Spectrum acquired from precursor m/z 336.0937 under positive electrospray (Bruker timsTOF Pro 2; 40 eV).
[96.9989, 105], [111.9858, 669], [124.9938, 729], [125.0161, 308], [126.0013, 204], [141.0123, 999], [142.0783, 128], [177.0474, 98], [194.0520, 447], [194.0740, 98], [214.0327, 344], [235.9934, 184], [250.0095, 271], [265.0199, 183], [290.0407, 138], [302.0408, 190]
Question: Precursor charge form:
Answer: [M+H]+
Question: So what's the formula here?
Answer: C16H18ClN3OS
Question: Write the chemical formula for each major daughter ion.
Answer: 302.0408 C16H13ClNOS+; 290.0407 C15H13ClNOS+; 265.0199 C12H10ClN2OS+; 142.0783 C11H10+; 141.0123 C5H5N2OS+; 126.0013 C5H4NOS+; 125.0161 C5H5N2S+; 111.9858 C4H2NOS+
Question: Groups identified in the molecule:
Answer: amide, primary amine, benzene ring, pyrrolidine, thiazole, aryl chloride
Question: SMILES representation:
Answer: NCc1nc(C(=O)N2CCCC2Cc2ccccc2Cl)cs1
